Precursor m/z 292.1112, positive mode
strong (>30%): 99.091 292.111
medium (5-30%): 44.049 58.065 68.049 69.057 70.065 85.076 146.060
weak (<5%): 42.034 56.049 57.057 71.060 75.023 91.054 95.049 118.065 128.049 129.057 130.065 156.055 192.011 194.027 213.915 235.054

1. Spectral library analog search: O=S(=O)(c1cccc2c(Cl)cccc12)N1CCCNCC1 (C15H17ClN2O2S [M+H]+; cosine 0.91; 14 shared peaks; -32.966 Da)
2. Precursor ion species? [M+H]+
3. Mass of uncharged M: 291.1041
4. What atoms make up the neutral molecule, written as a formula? C14H17N3O2S
5. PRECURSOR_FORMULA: C14H18N3O2S+
6. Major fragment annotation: 99.091 C5H11N2+, 70.065 C4H8N+, 68.049 C4H6N+
7. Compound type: Organoheterocyclic compounds > Isoquinolines and derivatives
8. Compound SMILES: O=S(=O)(c1cccc2cnccc12)N1CCCNCC1
9. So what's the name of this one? Fasudil
10. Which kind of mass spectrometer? Orbitrap ID-X, MSn scans merged into one pseudo-MS2
11. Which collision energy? NCE 20/40/45/60 merged
